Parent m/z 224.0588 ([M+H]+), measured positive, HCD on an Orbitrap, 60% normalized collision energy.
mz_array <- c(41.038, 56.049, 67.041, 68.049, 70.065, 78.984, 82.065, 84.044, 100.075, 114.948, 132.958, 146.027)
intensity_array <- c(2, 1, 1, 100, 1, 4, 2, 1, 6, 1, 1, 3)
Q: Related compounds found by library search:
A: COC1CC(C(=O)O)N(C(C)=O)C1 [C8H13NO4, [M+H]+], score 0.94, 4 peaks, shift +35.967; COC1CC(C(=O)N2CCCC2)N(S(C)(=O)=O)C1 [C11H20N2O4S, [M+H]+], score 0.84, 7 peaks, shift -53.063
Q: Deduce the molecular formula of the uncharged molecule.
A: C7H13NO5S
Q: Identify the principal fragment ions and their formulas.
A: 100.075 C5H10NO+; 78.984 CH3O2S+; 68.049 C4H6N+
Q: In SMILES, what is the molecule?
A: COC1CC(C(=O)O)N(S(C)(=O)=O)C1
Q: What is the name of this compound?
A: rac-(2r,4s)-1-methanesulfonyl-4-methoxypyrrolidine-2-carboxylic acid
